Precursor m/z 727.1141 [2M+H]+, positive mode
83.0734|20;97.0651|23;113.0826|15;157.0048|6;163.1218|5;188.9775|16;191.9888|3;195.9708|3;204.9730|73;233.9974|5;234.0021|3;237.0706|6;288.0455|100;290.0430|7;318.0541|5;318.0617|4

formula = C14H18ClNO6S
fragments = 288.0455 C12H15ClNO3S+, 233.9974 C8H9ClNO3S+, 191.9888 C6H7ClNO2S+, 113.0826 C6H11NO+, 97.0651 C6H9O+, 83.0734 C5H9N+
smiles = COc1cc(Cl)ccc1S(=O)(=O)NCC1(C(=O)O)CCOCC1
name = 4-[(4-chloro-2-methoxybenzenesulfonamido)methyl]oxane-4-carboxylic acid
instrument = Bruker timsTOF Pro 2
collision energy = 60 eV
ccs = 248.0
